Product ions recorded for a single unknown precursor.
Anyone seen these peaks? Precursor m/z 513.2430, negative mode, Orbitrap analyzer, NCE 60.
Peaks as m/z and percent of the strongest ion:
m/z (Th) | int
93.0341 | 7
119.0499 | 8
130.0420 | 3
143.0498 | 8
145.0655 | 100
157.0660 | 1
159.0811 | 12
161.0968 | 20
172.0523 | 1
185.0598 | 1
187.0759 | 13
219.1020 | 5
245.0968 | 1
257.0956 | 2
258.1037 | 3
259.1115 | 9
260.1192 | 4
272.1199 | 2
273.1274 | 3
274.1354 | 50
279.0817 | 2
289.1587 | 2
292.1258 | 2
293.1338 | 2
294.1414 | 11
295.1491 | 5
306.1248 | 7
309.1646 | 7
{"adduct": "[M-H]-", "neutral_mass": "514.2519", "precursor_ion": "C33H34FO4-", "fragments": "274.1354 C20H18O-; 187.0759 C12H11O2-; 161.0968 C11H13O-; 159.0811 C11H11O-; 145.0655 C10H9O-", "formula": "C33H35FO4", "rdbe": "16", "groups": "carboxylic acid; methoxy; benzene ring; aryl fluoride", "smiles": "COc1ccc(F)c(-c2ccc(COc3cccc(C(CC(=O)O)C4CC4)c3)cc2C2=CCCC2(C)C)c1"}
